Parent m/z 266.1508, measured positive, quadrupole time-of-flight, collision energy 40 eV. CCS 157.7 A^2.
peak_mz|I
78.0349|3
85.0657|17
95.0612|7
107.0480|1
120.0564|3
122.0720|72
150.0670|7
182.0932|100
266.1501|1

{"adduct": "[M+H]+", "candidate_formulas": "C10H20FN3O4 (-1.0 ppm), C13H19N3O3 (+3.3 ppm), C8H20ClN7O (+6.6 ppm), C7H20N7O2P (+7.2 ppm), C10H23N3O3S (-9.4 ppm); 11 CHNOPSFCl formulas within 10 ppm", "formula": "C13H19N3O3", "precursor_ion": "C13H20N3O3+", "fragments": "182.0932 C8H12N3O2+, 150.0670 C7H8N3O+, 122.0720 C6H8N3+, 85.0657 C5H9O+", "smiles": "COC(=O)C1CCn2c(nnc2C2(C)CCCO2)C1"}
